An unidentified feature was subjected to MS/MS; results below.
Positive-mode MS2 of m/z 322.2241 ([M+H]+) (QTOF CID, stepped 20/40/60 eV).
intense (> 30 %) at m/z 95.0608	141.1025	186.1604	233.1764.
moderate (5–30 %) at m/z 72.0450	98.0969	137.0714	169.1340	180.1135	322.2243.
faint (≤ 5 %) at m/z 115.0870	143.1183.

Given [M+H]+, one obtains M = 322.2241 - 1.0073 = 321.2168 Da.
10 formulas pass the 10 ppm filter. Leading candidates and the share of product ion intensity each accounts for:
C16H27N5O2 +1.1 ppm, 100%
C13H28FN5O3 -2.5 ppm, 67%
C11H28ClN9 +3.7 ppm, 74%
C14H32N3O3P -4.1 ppm, 82%
Fragment-based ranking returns C16H27N5O2; error = +1.1 ppm, RDBE = 6.
Key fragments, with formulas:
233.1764 C13H21N4+, loss of C3H7NO2
186.1604 C9H20N3O+, loss of C7H8N2O
180.1135 C9H14N3O+, loss of C7H14N2O
169.1340 C9H17N2O+, loss of C7H11N3O
141.1025 C7H13N2O+, loss of C9H15N3O
137.0714 C7H9N2O+, loss of C9H19N3O
98.0969 C6H12N+, loss of C10H16N4O2
95.0608 C5H7N2+, loss of C11H21N3O2
72.0450 C3H6NO+, loss of C13H22N4O
Note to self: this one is CN(C)C(=O)N1CCN(C(=O)CCc2cnn(C)c2)C(C)(C)C1, C16H27N5O2.
